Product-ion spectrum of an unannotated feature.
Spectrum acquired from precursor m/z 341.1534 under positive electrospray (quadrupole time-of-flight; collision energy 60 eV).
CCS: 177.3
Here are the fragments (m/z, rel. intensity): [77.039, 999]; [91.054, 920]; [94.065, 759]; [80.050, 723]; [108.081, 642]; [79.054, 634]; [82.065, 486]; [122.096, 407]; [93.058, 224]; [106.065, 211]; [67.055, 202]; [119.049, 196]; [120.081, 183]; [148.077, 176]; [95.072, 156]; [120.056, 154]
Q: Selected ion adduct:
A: [M+H]+
Q: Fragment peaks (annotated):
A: 122.096 C8H12N+, 108.081 C7H10N+, 94.065 C6H8N+, 91.054 C7H7+, 82.065 C5H8N+, 80.050 C5H6N+, 79.054 C6H7+, 77.039 C6H5+
Q: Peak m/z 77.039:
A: C6H5+
Q: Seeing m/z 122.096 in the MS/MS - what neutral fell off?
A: C8H13NO4S
Q: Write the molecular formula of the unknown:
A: C16H24N2O4S
Q: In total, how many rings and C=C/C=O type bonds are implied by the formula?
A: 6
Q: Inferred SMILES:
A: CN(C)S(=O)(=O)c1ccc(OCCN2CC3C(CO)C3C2)cc1
Q: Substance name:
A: 4-{2-[(1R,5S,6R)-6-(hydroxymethyl)-3-azabicyclo[3.1.0]hexan-3-yl]ethoxy}-N,N-dimethylbenzene-1-sulfonamide
